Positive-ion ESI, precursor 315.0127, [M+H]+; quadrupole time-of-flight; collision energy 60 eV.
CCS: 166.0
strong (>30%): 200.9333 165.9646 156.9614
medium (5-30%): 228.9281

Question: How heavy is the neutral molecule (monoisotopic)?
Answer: 314.0047
Question: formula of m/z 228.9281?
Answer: C9H3Cl2OS+
Question: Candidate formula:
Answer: C13H12Cl2N2OS
Question: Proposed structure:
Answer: NC1CCN(C(=O)c2sc3cc(Cl)ccc3c2Cl)C1
